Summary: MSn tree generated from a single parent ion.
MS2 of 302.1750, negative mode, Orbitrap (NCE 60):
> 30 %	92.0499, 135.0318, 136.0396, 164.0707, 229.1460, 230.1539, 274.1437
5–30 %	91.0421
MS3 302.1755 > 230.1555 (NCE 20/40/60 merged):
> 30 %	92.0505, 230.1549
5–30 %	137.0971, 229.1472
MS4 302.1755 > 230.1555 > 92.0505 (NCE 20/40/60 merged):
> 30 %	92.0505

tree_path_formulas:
C18H24NO3- -(C3H4O2)-> C15H20NO- -(C9H14O)-> C6H6N-
- Ionized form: [M-H]-
- What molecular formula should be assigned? C18H25NO3
- Annotated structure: CCOC(=O)c1ccc(NC(=O)CCC2CCCCC2)cc1
